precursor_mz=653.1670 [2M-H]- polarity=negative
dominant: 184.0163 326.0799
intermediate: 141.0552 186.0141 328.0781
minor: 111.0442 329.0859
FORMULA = C15H18ClNO5
FRAGMENTS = 326.0799 C15H17ClNO5-, 184.0163 C8H7ClNO2-, 141.0552 C7H9O3-
RDBE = 7
NAME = 2-[4-(2-chloro-4-methoxybenzamido)oxan-4-yl]acetic acid
SMILES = C1COCCC1(CC(=O)O)NC(=O)c1ccc(OC)cc1Cl
INSTRUMENT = Bruker timsTOF Pro 2
COLLISION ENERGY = 60 eV
CCS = 235.7
